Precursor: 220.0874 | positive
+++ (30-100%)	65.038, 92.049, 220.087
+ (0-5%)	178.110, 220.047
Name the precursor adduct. [M+Na]+
Candidate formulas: C7H17FNO2P (+0.4 ppm), C8H17ClFNO (-0.5 ppm), C9H15N3S (-2.5 ppm); 4 CHNOPSFCl formulas within 5 ppm
Elemental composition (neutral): C9H15N3S
Which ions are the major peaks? 92.049 C6H6N+; 65.038 C5H5+
Enter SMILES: C#CC(C)(C)N1CN=C(SC)NC1
Instrument: Orbitrap ID-X
CE: NCE 20/60 merged
